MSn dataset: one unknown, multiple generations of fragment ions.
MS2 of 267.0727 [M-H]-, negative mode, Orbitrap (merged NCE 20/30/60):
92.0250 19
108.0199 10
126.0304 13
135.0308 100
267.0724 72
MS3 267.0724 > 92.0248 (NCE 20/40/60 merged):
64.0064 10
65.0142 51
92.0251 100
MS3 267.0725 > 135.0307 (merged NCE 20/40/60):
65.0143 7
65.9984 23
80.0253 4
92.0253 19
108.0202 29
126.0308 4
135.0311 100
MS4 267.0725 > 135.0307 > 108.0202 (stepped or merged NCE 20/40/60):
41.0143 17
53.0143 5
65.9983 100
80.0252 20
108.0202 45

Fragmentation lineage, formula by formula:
C10H11N4O5- -(C5H8O4)-> C5H3N4O- -(CHN)-> C4H2N3O-
{"formula": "C10H12N4O5", "class": "Nucleosides, nucleotides, and analogues > Purine nucleosides", "name": "inosine", "smiles": "C1(n2cnc3c(=O)nc[nH]c32)OC(CO)C(O)C1O"}
